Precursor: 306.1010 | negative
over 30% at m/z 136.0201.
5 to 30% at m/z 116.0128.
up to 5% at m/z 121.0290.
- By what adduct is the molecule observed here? [M+HCOO]-
- Formula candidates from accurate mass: C12H12FN5O (+0.8 ppm), C9H18F3NO2S (+6.8 ppm), C13H21Cl2N (-8.8 ppm), C6H17ClFN5O3 (+9.2 ppm); 18 CHNOPSFCl formulas within 10 ppm
- Neutral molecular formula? C12H12FN5O
- Peak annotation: 136.0201 C7H3FNO-; 116.0128 C7H2NO-
- Annotated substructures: nitrile, benzene ring, aryl fluoride
- Structure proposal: CCCn1nnnc1COc1ccc(C#N)c(F)c1
- Which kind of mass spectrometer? Bruker timsTOF Pro 2
- CE: 40 eV
- Collision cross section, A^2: 167.0
